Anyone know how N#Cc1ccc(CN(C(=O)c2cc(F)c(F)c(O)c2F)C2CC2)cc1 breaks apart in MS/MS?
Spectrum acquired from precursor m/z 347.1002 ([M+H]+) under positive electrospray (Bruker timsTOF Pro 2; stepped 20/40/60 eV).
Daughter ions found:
[175.0007,999]
[116.0500,255]
[119.0107,229]
[147.0059,129]
[89.0386,56]
[68.9948,24]
